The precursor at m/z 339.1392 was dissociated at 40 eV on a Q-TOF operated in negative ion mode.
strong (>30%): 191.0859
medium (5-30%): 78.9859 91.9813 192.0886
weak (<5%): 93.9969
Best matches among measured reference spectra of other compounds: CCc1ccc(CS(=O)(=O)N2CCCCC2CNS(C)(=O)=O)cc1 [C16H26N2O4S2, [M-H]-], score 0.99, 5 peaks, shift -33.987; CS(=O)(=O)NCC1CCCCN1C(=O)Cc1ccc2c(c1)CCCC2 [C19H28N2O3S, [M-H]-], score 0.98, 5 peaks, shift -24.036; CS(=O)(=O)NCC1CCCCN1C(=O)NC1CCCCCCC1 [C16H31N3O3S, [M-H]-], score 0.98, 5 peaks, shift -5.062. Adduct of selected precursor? [M-H]-. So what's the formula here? C16H24N2O4S. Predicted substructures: amide; methoxy; sulfonamide; benzene ring; piperidine. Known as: N-({1-[2-(2-methoxyphenyl)acetyl]piperidin-2-yl}methyl)methanesulfonamide. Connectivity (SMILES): C(=O)(Cc1ccccc1OC)N1CCCCC1CNS(C)(=O)=O.
